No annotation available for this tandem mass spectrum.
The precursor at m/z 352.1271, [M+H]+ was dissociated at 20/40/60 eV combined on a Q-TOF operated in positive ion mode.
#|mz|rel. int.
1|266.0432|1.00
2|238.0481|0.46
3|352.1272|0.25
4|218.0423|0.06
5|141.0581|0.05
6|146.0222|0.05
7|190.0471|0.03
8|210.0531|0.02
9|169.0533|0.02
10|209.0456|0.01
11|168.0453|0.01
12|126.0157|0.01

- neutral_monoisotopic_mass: 351.1195
- Can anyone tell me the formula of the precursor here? C17H17F3N3O2+
- Molecular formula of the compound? C17H16F3N3O2
- Moieties: amide; primary amine; benzene ring; pyridine; pyrrolidine; trifluoromethyl
- What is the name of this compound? 1-(4-{[5-(trifluoromethyl)pyridin-2-yl]oxy}benzoyl)pyrrolidin-3-amine
- Any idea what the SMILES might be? NC1CCN(C(=O)c2ccc(Oc3ccc(C(F)(F)F)cn3)cc2)C1
